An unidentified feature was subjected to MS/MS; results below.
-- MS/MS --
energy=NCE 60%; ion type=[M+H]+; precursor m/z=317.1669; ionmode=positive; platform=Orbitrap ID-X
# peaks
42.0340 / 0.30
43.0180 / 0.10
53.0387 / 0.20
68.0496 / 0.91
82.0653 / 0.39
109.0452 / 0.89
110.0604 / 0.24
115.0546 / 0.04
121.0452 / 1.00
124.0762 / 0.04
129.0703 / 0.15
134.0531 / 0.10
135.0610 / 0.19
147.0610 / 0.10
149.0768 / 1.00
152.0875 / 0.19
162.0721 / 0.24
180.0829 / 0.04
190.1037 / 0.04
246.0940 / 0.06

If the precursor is [M+H]+, then M = 317.1669 - 1.0073 = 316.1596 Da.
19 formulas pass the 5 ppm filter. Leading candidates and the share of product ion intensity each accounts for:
C15H22F2N2O3 -0.7 ppm, 90%
C11H21FN8S +0.7 ppm, 93%
C8H22F2N8OS -2.9 ppm, 64%
C18H21FN2O2 +2.9 ppm, 100%
C8H19F3N8O2 +4.2 ppm, 65%
Alternative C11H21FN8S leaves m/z 110.0604 unexplained; C18H21FN2O2 annotates it as C6H8NO+.
C18H21FN2O2 is favoured by the fragmentation data (+2.9 ppm; RDBE 9).
Identify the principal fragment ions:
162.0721 C10H9FN+, loss of C8H13NO2
149.0768 C10H10F+, loss of C8H12N2O2
121.0452 C8H6F+, loss of C10H16N2O2
110.0604 C6H8NO+, loss of C12H14FNO
109.0452 C7H6F+, loss of C11H16N2O2; fluorobenzyl
82.0653 C5H8N+, loss of C13H14FNO2
68.0496 C4H6N+, loss of C14H16FNO2
53.0387 C4H5+, loss of C14H17FN2O2
42.0340 C2H4N+, loss of C16H18FNO2
Fragment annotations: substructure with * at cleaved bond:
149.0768 *C1(c2cccc(F)c2)CCC1
110.0604 *Cc1c(C)noc1C
53.0387 *C1(*)CCC1
With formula C18H21FN2O2, the structure that explains the spectrum is Cc1noc(C)c1CN(C)C(=O)C1(c2cccc(F)c2)CCC1.
